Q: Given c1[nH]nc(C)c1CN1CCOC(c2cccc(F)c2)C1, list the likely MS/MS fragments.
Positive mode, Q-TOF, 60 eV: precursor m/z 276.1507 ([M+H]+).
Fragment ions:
Product m/z      I(rel)         Ion
     66.035           7
     68.050          15      C4H6N+
     77.039           2       C6H5+
     91.054           5       C7H7+
     95.061         100     C5H7N2+
    101.039           3       C8H5+
    103.055           2       C8H7+
    109.045          10      C7H6F+
    135.047           2     C8H6FN+
    136.057           2     C8H7FN+
